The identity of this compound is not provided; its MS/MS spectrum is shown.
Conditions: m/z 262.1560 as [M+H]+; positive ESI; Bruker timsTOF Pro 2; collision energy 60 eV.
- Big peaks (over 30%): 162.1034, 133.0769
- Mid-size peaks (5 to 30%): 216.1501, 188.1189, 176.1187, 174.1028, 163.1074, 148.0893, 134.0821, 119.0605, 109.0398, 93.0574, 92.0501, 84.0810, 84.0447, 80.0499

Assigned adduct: [M+H]+. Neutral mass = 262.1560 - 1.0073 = 261.1487 Da.
The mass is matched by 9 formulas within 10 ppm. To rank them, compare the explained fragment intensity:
C14H19N3O2 +3.8 ppm, 92%
C7H16FN9O +9.7 ppm, 85%
C12H24NO3P -2.5 ppm, 57%
A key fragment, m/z 216.1501, matches C13H18N3+ derived from C14H19N3O2 and has no counterpart in C7H16FN9O.
The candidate C14H19N3O2 wins on explained fragment intensity; error +3.8 ppm, RDBE 7.
Assign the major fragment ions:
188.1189 C11H14N3+, loss of C3H6O2
162.1034 C9H12N3+, loss of C5H8O2
133.0769 C8H9N2+, loss of C6H11NO2
93.0574 C6H7N+, loss of C8H13N2O2
84.0810 C5H10N+, loss of C9H10N2O2; tetrahydropyridinium (piperidine type)
Bond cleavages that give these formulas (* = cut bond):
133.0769 *c1cc(C)nc(C2CC2)n1
84.0810 *C1CCCN(*)C1
The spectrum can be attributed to 1-(2-cyclopropyl-6-methylpyrimidin-4-yl)piperidine-3-carboxylic acid, C14H19N3O2, Cc1cc(N2CCCC(C(=O)O)C2)nc(C2CC2)n1.
Can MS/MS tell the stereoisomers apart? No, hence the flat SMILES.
